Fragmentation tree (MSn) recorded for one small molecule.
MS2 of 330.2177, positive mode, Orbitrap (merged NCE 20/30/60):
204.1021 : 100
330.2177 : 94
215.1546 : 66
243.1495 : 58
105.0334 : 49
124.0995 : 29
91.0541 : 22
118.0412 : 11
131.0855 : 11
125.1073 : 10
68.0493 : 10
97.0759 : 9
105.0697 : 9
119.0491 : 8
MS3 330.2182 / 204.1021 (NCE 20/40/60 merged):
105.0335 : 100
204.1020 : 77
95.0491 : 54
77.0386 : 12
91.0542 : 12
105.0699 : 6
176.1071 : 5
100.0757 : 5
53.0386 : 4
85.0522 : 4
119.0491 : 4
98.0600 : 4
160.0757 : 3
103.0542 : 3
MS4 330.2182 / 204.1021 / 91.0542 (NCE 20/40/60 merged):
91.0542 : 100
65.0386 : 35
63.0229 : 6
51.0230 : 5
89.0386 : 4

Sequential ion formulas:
C19H28N3O2+, minus C7H14N2 gives C12H14NO2+, minus C5H7NO2 gives C7H7+
Q: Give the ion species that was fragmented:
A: [M+H]+
Q: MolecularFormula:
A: C19H27N3O2
Q: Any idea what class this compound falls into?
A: Benzoic acids and derivatives
Q: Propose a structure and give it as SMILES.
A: c1cc(CN2CCOCC2)ccc1C(=O)N1CCN(C2CC2)CC1
Q: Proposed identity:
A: Bavisant
